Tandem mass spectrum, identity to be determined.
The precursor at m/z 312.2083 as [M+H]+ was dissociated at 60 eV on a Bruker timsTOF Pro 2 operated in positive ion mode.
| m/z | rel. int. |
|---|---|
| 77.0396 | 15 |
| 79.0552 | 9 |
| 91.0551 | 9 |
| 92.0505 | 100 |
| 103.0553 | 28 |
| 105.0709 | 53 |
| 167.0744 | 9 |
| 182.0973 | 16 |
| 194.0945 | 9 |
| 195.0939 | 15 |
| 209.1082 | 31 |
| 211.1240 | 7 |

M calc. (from [M+H]+): 312.2083 - 1.0073 = 311.2010 Da
Candidates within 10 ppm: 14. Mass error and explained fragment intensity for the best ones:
C16H26FN3O2 +0.4 ppm, 82%
C17H30NO2P -1.3 ppm, 89%
C18H30ClNO -1.8 ppm, 79%
C19H25N3O +4.1 ppm, 97%
C12H22FN9 +9.0 ppm, 97%
Fragment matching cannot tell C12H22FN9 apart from C19H25N3O; the correct formula is C19H25N3O (+4.1 ppm, RDBE 9).
What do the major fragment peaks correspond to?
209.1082 C14H13N2+, loss of C5H13NO
195.0939 C13H11N2+, loss of C6H15NO
182.0973 C13H12N+, loss of C6H14N2O
105.0709 C8H9+, loss of C11H17N3O
103.0553 C8H7+, loss of C11H19N3O
92.0505 C6H6N+, loss of C13H20N2O
77.0396 C6H5+, loss of C13H21N3O; phenyl
Fragments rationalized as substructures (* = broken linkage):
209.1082 *Cc1ccccc1CNc1cc(C)ccn1
195.0939 *c1ccccc1CNc1cc(C)ccn1
105.0709 *Cc1ccccc1C*
103.0553 *Cc1ccccc1C*
These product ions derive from Cc1ccnc(NCc2ccccc2CN2CCCC2CO)c1, molecular formula C19H25N3O.
